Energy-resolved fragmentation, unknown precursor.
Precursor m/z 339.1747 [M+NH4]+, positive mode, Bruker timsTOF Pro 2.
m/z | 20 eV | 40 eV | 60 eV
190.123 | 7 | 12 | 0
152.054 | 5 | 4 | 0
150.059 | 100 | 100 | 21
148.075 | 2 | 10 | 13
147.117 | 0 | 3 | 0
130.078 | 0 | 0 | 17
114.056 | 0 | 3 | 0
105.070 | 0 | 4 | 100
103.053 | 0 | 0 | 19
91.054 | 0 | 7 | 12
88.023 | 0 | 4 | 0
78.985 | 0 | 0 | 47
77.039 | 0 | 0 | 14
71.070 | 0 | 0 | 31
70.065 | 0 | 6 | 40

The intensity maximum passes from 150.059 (C5H12NO2S+) at low energy to 105.070 (C8H9+) at high energy.
Fragments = 190.123 C12H16NO+, 150.059 C5H12NO2S+, 130.078 C10H10+, 105.070 C8H9+, 103.053 C8H7+, 91.054 C7H7+, 78.985 CH3O2S+, 77.039 C6H5+
Formula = C17H23NO3S
Smiles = Cc1ccc(C(=O)N(CCS(C)(=O)=O)C2CC2)c2c1CCC2
